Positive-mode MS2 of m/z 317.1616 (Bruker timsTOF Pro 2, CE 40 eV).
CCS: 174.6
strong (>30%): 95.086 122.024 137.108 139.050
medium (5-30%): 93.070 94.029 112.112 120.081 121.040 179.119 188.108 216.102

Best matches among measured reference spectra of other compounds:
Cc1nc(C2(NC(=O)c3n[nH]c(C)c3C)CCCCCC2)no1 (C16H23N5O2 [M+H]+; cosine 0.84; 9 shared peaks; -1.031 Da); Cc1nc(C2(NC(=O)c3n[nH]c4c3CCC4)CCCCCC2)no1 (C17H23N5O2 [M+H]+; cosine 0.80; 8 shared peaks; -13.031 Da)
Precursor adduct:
[M+H]+
Monoisotopic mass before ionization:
316.1535
What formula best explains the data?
C16H20N4O3
How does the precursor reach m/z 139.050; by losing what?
C10H14N2O
SMILES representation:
Cc1nc(C2(NC(=O)c3ccc(O)nc3)CCCCCC2)no1
